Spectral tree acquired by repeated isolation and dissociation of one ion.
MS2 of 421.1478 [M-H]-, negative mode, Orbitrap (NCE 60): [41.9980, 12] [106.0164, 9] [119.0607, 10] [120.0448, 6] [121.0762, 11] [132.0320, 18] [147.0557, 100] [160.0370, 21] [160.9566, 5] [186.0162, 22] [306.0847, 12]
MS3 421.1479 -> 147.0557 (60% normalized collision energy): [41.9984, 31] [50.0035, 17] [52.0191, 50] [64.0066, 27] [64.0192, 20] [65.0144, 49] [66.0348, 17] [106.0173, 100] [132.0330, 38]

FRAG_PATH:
C20H20F3N4O3- -(C12H13F3N2O2)-> C8H7N2O-
1. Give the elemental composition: C20H21F3N4O3
2. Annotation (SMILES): O=C(Cn1nc(C(=O)N2CCOCC2)cc1C1CC1)Nc1cccc(C(F)(F)F)c1
